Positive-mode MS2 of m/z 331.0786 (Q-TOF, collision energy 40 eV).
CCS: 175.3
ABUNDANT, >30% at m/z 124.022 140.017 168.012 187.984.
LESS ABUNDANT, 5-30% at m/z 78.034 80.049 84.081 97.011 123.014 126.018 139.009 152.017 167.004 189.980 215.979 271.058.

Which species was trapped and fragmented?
[M+H]+
Neutral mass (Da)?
330.0708
Candidate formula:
C13H18N2O4S2
Major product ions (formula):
271.058 C11H15N2O2S2+; 215.979 C7H6NO3S2+; 187.984 C6H6NO2S2+; 168.012 C7H6NO2S+; 140.017 C6H6NOS+; 124.022 C6H6NS+; 84.081 C5H10N+; 78.034 C5H4N+
Elucidated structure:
COC(=O)CSc1ccc(S(=O)(=O)N2CCCCC2)cn1
